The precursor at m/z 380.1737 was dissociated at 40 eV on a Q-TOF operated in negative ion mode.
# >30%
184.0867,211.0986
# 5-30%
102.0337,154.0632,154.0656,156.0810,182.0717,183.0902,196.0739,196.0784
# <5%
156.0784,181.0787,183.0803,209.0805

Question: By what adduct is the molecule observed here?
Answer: [M+HCOO]-
Question: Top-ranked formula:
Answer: C19H21N5O
Question: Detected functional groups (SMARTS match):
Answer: urea, pyridine
Question: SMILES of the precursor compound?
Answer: O=C(NC1CC=CCC1)N1CCc2nnc(-c3ccncc3)cc2C1
